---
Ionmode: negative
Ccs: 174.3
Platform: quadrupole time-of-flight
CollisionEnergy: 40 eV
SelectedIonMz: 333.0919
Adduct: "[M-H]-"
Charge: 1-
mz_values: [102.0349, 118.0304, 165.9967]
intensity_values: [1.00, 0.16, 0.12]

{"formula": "C16H18N2O4S", "groups": "carboxylic acid; nitrile; sulfonamide; benzene ring; pyrrolidine", "smiles": "N#Cc1ccccc1S(=O)(=O)N1C(C(=O)O)CC2CCCCC21"}
